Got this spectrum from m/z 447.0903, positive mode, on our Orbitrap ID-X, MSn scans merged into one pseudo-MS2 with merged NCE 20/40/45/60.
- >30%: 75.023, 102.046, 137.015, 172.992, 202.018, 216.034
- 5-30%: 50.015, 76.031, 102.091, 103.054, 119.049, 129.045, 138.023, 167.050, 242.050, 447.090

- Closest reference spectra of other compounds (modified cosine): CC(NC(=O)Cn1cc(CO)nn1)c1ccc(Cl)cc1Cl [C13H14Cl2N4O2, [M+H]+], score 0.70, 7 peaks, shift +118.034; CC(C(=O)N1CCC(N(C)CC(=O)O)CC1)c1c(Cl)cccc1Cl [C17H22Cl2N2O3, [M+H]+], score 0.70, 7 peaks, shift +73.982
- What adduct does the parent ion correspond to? [M+H]+
- Possible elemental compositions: C17H20ClFN4O5S (+0.7 ppm), C19H24Cl2N2O4S (-0.8 ppm), C11H15F5N10S2 (-2.8 ppm), C17H21F2N4O2PS2 (+4.2 ppm), C18H21ClFN2O6P (+4.6 ppm); 188 CHNOPSFCl formulas within 5 ppm
- Molecular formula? C19H24Cl2N2O4S
- So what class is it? Benzene and substituted derivatives / Sulfanilides
- Assigned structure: CN(CCc1ccc(Cl)c(Cl)c1)CC(O)COc1ccc(NS(C)(=O)=O)cc1
